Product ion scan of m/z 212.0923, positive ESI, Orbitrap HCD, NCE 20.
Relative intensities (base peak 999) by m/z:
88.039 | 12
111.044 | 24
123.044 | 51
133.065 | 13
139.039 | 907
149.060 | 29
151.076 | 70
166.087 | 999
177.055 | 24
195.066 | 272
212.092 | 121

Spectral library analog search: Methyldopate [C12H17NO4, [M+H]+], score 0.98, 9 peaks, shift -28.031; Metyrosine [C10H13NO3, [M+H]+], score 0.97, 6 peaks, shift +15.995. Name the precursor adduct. [M+H]+. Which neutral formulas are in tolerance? C10H13NO4 (+2.7 ppm), C7H14FNO5 (-2.7 ppm), C11H9N5 (-3.7 ppm), C8H15F2NOS (+3.7 ppm). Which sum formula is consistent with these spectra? C10H13NO4. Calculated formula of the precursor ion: C10H14NO4+. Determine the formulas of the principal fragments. 195.066 C10H11O4+; 166.087 C9H12NO2+; 151.076 C9H11O2+; 123.044 C7H7O2+. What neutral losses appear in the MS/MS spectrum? H3N (ammonia) to 195.066, CH2O2 (formic acid (or H2O + CO)) to 166.087. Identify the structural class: Phenylpropanoids and polyketides / Phenylpropanoic acids. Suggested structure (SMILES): c1cc(CC(C)(N)C(=O)O)cc(O)c1O. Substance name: methyldopa.
